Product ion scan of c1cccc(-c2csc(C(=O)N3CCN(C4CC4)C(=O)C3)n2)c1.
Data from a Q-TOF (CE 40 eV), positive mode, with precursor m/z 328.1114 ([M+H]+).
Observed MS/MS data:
97.077 12 C5H9N2+
111.093 8 C6H11N2+
112.100 39 C6H12N2+
133.011 10
139.087 16 C7H11N2O+
160.022 50 C9H6NS+
162.038 13 C9H8NS+
187.033 27 C10H7N2S+
188.017 100 C10H6NOS+
231.059 41 C12H11N2OS+
242.075 6 C13H12N3S+
271.090 9 C15H15N2OS+
CCS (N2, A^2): 173.1
